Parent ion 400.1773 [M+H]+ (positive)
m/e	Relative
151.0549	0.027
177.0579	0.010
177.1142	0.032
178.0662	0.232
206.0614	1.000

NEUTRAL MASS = 399.1695
CANDIDATE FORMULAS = C23H21N5O2 (+1.2 ppm), C15H25N7O4S (+2.9 ppm), C21H26N3O3P (-2.9 ppm); 87 CHNOPSFCl formulas within 10 ppm
FORMULA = C23H21N5O2
PRECURSOR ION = C23H22N5O2+
SMILES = N#Cc1ccccc1-c1ccccc1C(=O)N1CCCC(c2n[nH]cc2C(N)=O)C1
INSTRUMENT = Bruker timsTOF Pro 2
COLLISION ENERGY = 40 eV
CCS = 189.7
